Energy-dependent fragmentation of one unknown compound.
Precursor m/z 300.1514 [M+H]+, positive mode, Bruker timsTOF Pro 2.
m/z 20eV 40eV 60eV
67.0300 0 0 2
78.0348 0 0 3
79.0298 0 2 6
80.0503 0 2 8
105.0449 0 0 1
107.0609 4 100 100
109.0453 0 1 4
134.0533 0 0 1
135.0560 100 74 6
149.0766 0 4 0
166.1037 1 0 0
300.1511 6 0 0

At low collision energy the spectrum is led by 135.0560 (C7H7N2O+); at high energy, 107.0609 (C6H7N2+) takes over.
Which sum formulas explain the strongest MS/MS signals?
135.0560 C7H7N2O+, 107.0609 C6H7N2+
Q: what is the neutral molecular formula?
C17H18FN3O
What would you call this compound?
1-[2-(3-fluorophenyl)pyrrolidin-1-yl]-3-(pyrimidin-2-yl)propan-1-one
Annotation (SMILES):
O=C(CCc1ncccn1)N1CCCC1c1cccc(F)c1
